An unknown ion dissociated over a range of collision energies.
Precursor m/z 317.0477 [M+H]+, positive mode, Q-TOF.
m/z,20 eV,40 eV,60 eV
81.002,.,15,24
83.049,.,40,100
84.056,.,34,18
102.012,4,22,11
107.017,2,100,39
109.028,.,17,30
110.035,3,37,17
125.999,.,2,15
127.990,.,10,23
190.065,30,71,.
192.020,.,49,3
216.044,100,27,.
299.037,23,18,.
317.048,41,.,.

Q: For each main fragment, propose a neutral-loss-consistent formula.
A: 299.037 C11H12ClN4O2S+; 216.044 C7H10N3O3S+; 190.065 C6H12N3O2S+; 127.990 C5H3ClNO+; 110.035 C4H4N3O+; 107.017 C3H7O2S+; 84.056 C3H6N3+; 81.002 CH5O2S+
Q: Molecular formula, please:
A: C11H13ClN4O3S
Q: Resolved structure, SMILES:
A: c1[nH]c(C(=O)Nc2ccn(CCS(C)(=O)=O)n2)cc1Cl
